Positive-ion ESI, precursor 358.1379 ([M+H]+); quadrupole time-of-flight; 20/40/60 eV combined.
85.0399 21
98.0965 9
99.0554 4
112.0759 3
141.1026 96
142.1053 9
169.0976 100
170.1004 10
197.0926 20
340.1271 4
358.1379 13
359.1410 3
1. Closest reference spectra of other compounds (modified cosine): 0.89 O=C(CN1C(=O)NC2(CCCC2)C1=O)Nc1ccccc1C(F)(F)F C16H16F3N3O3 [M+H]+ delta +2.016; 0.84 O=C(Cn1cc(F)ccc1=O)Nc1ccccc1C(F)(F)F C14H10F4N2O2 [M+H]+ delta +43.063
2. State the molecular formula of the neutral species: C16H18F3N3O3
3. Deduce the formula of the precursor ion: C16H19F3N3O3+
4. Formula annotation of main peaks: 169.0976 C8H13N2O2+; 141.1026 C7H13N2O+; 85.0399 C3H5N2O+
5. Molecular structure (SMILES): CC(C)CC1NC(=O)N(CC(=O)Nc2ccc(C(F)(F)F)cc2)C1=O
